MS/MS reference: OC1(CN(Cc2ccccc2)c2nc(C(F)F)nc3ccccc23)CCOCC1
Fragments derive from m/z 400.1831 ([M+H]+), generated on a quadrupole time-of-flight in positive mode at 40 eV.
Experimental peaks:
#mz	I(rel) [%]	ion
67.055	4.0	C5H7+
91.054	100.0	C7H7+
97.065	27.8	C6H9O+
196.069	31.1	C9H8F2N3+
197.063	6.0
208.068	5.9	C10H8F2N3+
262.116	9.1	C14H14F2N3+
264.096	3.4	C13H12F2N3O+
290.110	6.7	C15H14F2N3O+
292.126	31.4	C15H16F2N3O+
308.121	7.7	C15H16F2N3O2+
400.183	5.8	C22H24F2N3O2+
Collision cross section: 193.8
